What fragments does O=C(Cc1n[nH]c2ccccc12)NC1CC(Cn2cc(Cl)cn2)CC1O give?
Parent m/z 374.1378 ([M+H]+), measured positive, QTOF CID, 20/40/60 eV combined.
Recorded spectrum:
79.0549:50 96.0816:46 131.0609:100 159.0562:35 181.0530:33 216.0904:37 356.1279:58 374.1391:33
CCS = 190.3
